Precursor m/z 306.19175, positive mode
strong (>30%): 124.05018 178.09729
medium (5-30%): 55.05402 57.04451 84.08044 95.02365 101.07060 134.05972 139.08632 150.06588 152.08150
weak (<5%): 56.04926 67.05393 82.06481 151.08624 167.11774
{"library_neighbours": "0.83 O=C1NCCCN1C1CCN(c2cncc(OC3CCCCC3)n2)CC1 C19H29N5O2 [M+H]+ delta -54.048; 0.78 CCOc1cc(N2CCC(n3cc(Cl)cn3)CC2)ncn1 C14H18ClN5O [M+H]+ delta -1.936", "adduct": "[M+H]+", "formula": "C15H23N5O2", "fragments": "178.09729 C9H12N3O+, 139.08632 C7H11N2O+, 124.05018 C5H6N3O+, 84.08044 C5H10N+, 57.04451 C2H5N2+", "diagnostic_ions": "84.08044 = tetrahydropyridinium (piperidine type)", "rdbe": "7", "groups": "urea, piperidine, pyrimidine", "smiles": "CCOc1cc(N2CCC(N3CCCNC3=O)CC2)ncn1", "instrument": "Orbitrap ID-X", "collision_energy": "NCE 60%"}
